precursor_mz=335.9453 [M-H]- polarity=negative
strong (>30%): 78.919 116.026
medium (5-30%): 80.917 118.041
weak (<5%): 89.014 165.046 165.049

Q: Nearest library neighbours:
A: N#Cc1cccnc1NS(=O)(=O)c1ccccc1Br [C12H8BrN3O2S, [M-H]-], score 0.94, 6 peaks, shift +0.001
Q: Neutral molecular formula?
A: C12H8BrN3O2S
Q: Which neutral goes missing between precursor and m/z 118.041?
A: C6H3BrO2S
Q: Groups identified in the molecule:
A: nitrile, sulfonamide, benzene ring, pyridine, aryl bromide
Q: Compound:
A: 2-bromo-N-(4-cyanopyridin-2-yl)benzene-1-sulfonamide
Q: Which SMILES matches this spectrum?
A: N#Cc1ccnc(NS(=O)(=O)c2ccccc2Br)c1
Q: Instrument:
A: Bruker timsTOF Pro 2
Q: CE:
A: 60 eV
Q: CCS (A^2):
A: 159.8
